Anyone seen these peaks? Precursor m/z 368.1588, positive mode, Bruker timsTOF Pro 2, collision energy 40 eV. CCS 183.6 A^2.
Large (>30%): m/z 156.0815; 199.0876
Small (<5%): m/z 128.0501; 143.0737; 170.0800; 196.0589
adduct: [M+H]+
neutral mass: 367.1508
fragments: 199.0876 C9H12FN2O2+, 128.0501 C6H7FNO+
formula: C18H20F3N3O2
groups: alcohol, urea, benzene ring, pyridine, piperidine, trifluoromethyl
smiles: O=C(NCCc1ccc2ccccc2n1)N1CCC(O)(C(F)(F)F)CC1
